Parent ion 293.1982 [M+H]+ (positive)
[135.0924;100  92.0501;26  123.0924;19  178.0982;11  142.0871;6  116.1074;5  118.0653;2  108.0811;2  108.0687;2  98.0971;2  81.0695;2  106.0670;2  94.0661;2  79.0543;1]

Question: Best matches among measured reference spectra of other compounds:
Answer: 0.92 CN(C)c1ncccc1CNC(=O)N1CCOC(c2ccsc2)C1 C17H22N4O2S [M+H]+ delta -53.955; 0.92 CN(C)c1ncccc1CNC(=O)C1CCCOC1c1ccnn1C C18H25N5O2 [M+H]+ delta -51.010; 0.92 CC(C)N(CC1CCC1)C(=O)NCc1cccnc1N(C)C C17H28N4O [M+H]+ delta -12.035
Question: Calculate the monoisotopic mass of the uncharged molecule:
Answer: 292.1899
Question: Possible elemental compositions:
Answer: C8H24N10S (+1.1 ppm), C15H24N4O2 (+3.4 ppm), C15H32OS2 (+5.0 ppm), C14H28O6 (+8.0 ppm), C12H28N4O2S (-8.1 ppm); 11 CHNOPSFCl formulas within 10 ppm
Question: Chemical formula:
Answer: C15H24N4O2
Question: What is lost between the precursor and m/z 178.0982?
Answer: C6H13NO
Question: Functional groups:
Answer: alcohol; urea; pyridine; piperidine
Question: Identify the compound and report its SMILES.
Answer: CN(C)c1ncccc1CNC(=O)N1CCC(CO)CC1
Question: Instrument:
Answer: Bruker timsTOF Pro 2
Question: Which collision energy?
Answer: 40 eV
Question: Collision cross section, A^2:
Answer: 171.7
